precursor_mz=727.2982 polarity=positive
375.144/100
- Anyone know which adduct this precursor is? [2M+Na]+
- What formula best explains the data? C19H20N4O3
- Instrument: Bruker timsTOF Pro 2
- Energy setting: 60 eV
- CCS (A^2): 271.4
